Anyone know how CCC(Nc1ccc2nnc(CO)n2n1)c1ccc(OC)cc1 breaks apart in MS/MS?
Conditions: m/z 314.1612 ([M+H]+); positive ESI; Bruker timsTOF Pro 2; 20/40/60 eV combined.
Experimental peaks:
INTENSE, 30-100%	121.0654 148.0623 149.0967 166.0730 314.1616
MODERATE, 5-30%	91.0547
FAINT, 0-5%	77.0394 78.0471 134.0730 296.1516
Ion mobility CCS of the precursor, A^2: 177.5
